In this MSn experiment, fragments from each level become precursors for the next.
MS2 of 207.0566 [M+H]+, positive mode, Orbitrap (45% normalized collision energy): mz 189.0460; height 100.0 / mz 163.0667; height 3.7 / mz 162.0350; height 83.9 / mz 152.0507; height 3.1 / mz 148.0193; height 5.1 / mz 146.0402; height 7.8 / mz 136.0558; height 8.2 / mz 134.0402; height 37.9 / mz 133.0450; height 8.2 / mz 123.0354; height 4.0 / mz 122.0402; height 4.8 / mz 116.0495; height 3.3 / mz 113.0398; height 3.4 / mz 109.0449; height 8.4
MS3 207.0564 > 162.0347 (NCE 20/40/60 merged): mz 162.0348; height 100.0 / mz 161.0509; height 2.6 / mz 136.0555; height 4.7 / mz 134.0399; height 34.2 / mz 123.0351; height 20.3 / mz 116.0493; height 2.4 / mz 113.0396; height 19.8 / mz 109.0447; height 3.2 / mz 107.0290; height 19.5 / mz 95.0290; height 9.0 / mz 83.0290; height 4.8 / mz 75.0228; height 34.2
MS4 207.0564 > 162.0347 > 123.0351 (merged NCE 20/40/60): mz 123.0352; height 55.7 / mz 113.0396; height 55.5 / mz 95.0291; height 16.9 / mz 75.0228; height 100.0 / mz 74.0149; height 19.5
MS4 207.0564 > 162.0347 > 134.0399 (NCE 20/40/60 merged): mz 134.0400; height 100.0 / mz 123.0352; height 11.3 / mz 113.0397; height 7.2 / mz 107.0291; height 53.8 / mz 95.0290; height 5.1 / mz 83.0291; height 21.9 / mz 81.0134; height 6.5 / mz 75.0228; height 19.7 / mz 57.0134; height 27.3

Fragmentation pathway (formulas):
C10H8FN2O2+ -(CH3NO)-> C9H5FNO+ -(CO)-> C8H5FN+
Formula: C10H7FN2O2
Smiles: O=C(O)c1cn[nH]c1-c1ccc(F)cc1
